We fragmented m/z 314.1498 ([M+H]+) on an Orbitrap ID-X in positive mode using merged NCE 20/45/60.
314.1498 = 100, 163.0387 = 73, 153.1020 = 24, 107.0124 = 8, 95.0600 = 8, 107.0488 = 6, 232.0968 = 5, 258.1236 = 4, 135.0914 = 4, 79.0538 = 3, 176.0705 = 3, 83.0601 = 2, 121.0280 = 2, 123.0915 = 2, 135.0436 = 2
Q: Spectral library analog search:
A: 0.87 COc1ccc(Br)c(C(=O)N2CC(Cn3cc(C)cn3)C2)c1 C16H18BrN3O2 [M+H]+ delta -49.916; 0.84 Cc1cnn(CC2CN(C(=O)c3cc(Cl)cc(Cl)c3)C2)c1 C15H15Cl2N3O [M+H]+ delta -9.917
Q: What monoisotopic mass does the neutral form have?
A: 313.1426
Q: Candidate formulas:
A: C17H19N3O3 (-0.4 ppm), C9H23N5O5S (+1.7 ppm), C10H16FN9O2 (+4.5 ppm); 17 CHNOPSFCl formulas within 5 ppm
Q: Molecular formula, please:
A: C17H19N3O3
Q: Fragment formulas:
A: 232.0968 C13H14NO3+, 163.0387 C9H7O3+, 107.0488 C7H7O+, 107.0124 C6H3O2+, 95.0600 C5H7N2+
Q: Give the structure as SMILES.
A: C(=O)(c1cccc2c1OCCO2)N1CC(Cn2cc(C)cn2)C1
